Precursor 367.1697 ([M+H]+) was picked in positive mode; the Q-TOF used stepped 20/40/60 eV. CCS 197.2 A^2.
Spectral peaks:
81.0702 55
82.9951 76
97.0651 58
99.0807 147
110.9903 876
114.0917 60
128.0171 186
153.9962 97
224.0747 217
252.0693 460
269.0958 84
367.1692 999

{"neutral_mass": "366.1613", "precursor_ion": "C18H27N2O4S+", "fragments": "252.0693 C12H14NO3S+, 224.0747 C11H14NO2S+, 128.0171 C5H6NOS+, 110.9903 C5H3OS+, 99.0807 C6H11O+", "formula": "C18H26N2O4S", "rdbe": "7", "groups": "amide; thiophene", "smiles": "CC(NC(=O)c1ccc(C(=O)NC(C)C2CCCO2)s1)C1CCCO1", "name": "N2,N5-bis[1-(oxolan-2-yl)ethyl]thiophene-2,5-dicarboxamide"}
